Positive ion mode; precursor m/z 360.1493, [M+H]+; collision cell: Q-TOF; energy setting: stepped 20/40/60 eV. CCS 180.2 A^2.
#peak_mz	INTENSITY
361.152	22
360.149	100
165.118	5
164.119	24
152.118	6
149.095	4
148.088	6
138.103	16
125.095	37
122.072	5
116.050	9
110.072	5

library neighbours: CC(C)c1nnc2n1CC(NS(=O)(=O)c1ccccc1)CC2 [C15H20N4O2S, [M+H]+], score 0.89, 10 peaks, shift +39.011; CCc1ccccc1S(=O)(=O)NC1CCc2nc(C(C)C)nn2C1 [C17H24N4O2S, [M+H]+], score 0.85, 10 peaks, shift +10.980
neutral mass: 359.1416
candidate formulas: C17H18F5N3 (-0.2 ppm), C17H21N5O2S (+1.2 ppm), C17H18FN5O3 (+7.4 ppm); 70 CHNOPSFCl formulas within 10 ppm
formula: C17H21N5O2S
fragments: 164.119 C9H14N3+; 138.103 C7H12N3+; 116.050 C8H6N+
groups: nitrile; sulfonamide; benzene ring
smiles: Cc1cccc(S(=O)(=O)NC2CCc3nnc(C(C)C)n3C2)c1C#N
